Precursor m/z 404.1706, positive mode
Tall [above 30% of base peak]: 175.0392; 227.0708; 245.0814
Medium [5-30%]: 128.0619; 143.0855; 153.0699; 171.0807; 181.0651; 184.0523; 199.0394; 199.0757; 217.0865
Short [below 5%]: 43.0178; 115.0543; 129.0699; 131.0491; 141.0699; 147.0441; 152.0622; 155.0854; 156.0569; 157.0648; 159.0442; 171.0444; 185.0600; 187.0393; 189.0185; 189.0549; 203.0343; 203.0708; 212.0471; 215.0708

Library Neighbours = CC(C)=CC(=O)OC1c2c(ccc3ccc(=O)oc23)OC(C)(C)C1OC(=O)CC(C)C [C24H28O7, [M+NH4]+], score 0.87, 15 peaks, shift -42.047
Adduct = [M+NH4]+
Candidate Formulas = C17H27ClN4S2 (+0.5 ppm), C21H22O7 (+0.6 ppm), C22H26O2S2 (-1.7 ppm), C15H23N4O6P (+3.2 ppm); 63 CHNOPSFCl formulas within 5 ppm
Formula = C21H22O7
Class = Coumarins and derivatives / Pyranocoumarins
Groups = ester, benzene ring
Smiles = CC=C(C)C(=O)OC1c2c(ccc3ccc(=O)oc23)OC(C)(C)C1OC(C)=O
Reported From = Peucedanum japonicum, Seseli gummiferum, Seseli cuneifolium, Angelica keiskei and others
Instrument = Orbitrap ID-X
Collision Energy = 60% (normalized)
